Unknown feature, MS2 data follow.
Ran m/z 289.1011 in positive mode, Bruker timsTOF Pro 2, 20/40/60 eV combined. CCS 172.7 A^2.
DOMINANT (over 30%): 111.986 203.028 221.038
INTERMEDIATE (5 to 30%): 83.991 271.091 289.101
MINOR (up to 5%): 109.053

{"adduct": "[M+H]+", "formula": "C15H16N2O2S", "smiles": "c1cc(NC(=O)c2cscn2)ccc1OC1CCCC1", "name": "N-[4-(cyclopentyloxy)phenyl]-1,3-thiazole-4-carboxamide"}
